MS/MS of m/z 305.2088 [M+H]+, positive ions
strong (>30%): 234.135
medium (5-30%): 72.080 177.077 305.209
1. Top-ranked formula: C15H24N6O
2. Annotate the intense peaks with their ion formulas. 234.135 C11H16N5O+; 177.077 C8H9N4O+; 72.080 C4H10N+
3. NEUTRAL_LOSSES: C4H9N (pyrrolidine) to 234.135
4. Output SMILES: CN1CCN(c2nccc(CNC(=O)N3CCCC3)n2)CC1
5. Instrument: Orbitrap ID-X
6. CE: NCE 20%
